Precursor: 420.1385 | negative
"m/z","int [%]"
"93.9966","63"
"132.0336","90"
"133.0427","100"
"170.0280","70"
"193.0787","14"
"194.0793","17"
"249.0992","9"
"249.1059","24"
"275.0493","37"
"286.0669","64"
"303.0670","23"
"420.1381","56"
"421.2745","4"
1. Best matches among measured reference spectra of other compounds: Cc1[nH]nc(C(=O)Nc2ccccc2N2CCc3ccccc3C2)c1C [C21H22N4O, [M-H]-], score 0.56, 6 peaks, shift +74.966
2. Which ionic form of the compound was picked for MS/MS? [M-H]-
3. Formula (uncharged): C23H23N3O3S
4. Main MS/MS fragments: 303.0670 C14H13N3O3S-; 275.0493 C13H11N2O3S-; 193.0787 C13H9N2-; 170.0280 C7H8NO2S-; 132.0336 C7H4N2O-; 93.9966 CH4NO2S-
5. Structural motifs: amide; aniline nitrogen; sulfonamide; benzene ring
6. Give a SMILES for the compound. S(=O)(=O)(NC)c1cccc(C(=O)Nc2ccccc2N2CCc3ccccc3C2)c1
7. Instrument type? Bruker timsTOF Pro 2
8. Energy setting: 40 eV
9. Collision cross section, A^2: 204.3
